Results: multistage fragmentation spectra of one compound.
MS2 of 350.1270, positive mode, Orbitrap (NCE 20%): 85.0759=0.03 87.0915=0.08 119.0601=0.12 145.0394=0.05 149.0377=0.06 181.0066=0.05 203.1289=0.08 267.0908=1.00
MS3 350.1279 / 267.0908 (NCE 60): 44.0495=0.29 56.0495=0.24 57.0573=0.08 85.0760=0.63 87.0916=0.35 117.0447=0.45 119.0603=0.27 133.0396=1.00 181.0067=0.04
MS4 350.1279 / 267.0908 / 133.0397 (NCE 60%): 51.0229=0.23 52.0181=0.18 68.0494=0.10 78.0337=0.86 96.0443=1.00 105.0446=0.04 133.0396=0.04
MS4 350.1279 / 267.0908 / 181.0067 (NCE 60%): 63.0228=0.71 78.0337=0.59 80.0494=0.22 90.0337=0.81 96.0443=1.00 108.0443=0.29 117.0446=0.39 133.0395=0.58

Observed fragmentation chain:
C15H20N5O3S+, minus C4H5NO gives C11H15N4O2S+, minus C4H10N2 gives C7H5N2O2S+
1. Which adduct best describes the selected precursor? [M+H]+
2. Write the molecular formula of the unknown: C15H19N5O3S
3. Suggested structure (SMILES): C=CCNC(=O)N1CCN(S(=O)(=O)c2c[nH]c3ncccc23)CC1
